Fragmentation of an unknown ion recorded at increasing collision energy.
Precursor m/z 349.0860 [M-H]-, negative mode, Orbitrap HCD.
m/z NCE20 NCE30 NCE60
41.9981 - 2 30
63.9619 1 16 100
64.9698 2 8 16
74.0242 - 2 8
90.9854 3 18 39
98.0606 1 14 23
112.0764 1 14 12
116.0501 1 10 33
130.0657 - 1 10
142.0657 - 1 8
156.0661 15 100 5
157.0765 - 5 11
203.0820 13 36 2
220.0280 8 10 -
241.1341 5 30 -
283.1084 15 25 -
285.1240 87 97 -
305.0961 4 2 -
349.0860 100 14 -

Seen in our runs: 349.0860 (C16H17N2O5S-) tops the low-energy scan, 63.9619 (O2S-) tops the high-energy scan.
Determine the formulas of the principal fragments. 285.1240 C16H17N2O3-, 283.1084 C16H15N2O3-, 241.1341 C15H17N2O-, 203.0820 C11H11N2O2-, 157.0765 C10H9N2-, 156.0661 C7H10NO3-, 116.0501 C8H6N-, 112.0764 C6H10NO-
Formula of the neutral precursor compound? C16H18N2O5S
Tentative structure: O=C(NC(Cc1c[nH]c2ccccc12)C(=O)O)C1CCS(=O)(=O)C1
